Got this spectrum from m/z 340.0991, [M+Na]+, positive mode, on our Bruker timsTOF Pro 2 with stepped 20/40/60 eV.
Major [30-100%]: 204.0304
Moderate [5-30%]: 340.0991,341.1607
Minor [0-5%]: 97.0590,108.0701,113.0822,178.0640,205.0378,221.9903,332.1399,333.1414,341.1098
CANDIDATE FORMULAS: C14H20FNO4S (+0.5 ppm), C9H21ClFN5O2S (+3.2 ppm), C12H23ClF2NO2P (-7.6 ppm), C10H16FN7O2S (+9.0 ppm); 45 CHNOPSFCl formulas within 10 ppm
FORMULA: C14H20FNO4S
GROUPS: ester, methoxy, sulfonamide, benzene ring, aryl fluoride
SMILES: COC(=O)C(C)CS(=O)(=O)NC(C)(C)c1cccc(F)c1
